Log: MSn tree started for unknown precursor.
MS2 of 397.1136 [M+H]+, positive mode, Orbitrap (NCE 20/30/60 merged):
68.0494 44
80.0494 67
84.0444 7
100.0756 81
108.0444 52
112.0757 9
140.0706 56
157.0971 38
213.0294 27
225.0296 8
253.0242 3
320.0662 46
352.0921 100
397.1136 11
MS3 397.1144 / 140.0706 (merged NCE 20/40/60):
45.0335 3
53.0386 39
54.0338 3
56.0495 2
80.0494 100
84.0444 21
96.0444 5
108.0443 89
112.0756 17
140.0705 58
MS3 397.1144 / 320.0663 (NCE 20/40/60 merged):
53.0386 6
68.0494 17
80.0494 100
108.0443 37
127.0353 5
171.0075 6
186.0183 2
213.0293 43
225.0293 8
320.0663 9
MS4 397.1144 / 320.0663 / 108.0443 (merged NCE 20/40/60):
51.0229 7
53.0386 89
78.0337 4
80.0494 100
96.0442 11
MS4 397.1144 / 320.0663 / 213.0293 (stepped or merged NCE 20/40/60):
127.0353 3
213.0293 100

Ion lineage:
C17H19F2N4O3S+, minus C10H9F2N3OS gives C7H10NO2+
C17H19F2N4O3S+, minus C2H7NO2 gives C15H12F2N3OS+, minus C9H6F2N2S gives C6H6NO+
C17H19F2N4O3S+, minus C2H7NO2 gives C15H12F2N3OS+, minus C6H5NO gives C9H7F2N2S+
1. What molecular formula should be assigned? C17H18F2N4O3S
2. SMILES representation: COC1CC(C(N)=O)N(CC(=O)Nc2nc(-c3ccc(F)c(F)c3)cs2)C1
